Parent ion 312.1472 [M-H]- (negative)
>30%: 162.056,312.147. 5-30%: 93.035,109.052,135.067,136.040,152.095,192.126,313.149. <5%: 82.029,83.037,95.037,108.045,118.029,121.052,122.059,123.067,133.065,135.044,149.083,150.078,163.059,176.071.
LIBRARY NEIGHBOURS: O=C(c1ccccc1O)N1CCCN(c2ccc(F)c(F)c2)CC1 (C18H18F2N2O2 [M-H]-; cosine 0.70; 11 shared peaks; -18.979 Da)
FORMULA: C16H19N5O2
FRAGMENTS: 162.056 C9H8NO2-, 109.052 C4H5N4-, 93.035 C6H5O-
SMILES: C=CCOc1ccccc1C(=O)N1CCN(c2nc[nH]n2)CC1
INSTRUMENT: Bruker timsTOF Pro 2
COLLISION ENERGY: 20/40/60 eV combined
CCS: 179.6
